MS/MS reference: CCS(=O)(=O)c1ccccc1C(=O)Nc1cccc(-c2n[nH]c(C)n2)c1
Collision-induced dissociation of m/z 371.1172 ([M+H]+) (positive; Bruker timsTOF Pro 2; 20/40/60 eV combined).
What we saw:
Abundant (above 30% of base peak) | 168.996 / 197.028
Less abundant (5-30%) | 104.026 / 371.118
Low abundance (below 5%) | 97.011 / 141.001
Collision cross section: 179.2
